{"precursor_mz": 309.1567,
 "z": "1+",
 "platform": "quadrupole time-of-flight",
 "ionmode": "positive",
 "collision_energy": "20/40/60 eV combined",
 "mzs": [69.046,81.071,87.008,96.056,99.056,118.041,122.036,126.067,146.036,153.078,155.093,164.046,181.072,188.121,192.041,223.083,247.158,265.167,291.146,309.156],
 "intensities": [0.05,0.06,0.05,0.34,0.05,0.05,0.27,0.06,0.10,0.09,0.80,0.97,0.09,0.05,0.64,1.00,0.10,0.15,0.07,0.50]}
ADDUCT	[M+H]+
FORMULA	C14H20N4O4
GROUPS	carboxylic acid; amide; pyrazole
SMILES	CNC(=O)Cn1cc(NC(=O)C(C(=O)O)C2CCCC2)cn1
